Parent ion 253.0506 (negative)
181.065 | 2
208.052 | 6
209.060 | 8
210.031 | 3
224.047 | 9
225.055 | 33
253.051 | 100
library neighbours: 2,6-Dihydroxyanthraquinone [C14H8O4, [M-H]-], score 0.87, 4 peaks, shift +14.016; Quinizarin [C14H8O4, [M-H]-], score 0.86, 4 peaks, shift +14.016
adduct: [M-H]-
formula: C15H10O4
fragments: 225.055 C14H9O3-, 224.047 C14H8O3-, 210.031 C13H6O3-, 209.060 C14H9O2-, 208.052 C14H8O2-
class: Benzenoids > Anthracenes
np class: Polyketides; Polycyclic aromatic polyketides
groups: ketone, phenol, benzene ring
name: Rubiadin
smiles: Cc1c(O)cc2c(c1O)C(=O)c1ccccc1C2=O
instrument: Orbitrap ID-X
collision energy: merged NCE 20/60
